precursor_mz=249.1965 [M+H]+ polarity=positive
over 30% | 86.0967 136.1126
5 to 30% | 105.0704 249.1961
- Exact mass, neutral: 248.1889
- Which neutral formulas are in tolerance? C15H24N2O (+1.5 ppm), C12H25FN2O2 (-3.2 ppm), C13H29O2P (-5.2 ppm), C14H29ClO (-5.9 ppm); 5 CHNOPSFCl formulas within 10 ppm
- What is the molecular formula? C15H24N2O
- Any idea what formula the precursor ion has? C15H25N2O+
- Neutral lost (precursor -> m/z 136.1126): C6H11NO
- Functional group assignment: amide, primary amine, benzene ring
- Structure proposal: c1cccc(CCN(C)C(=O)C(N)C(C)(C)C)c1
- Instrument: Bruker timsTOF Pro 2
- CE: 20 eV
- CCS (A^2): 155.4
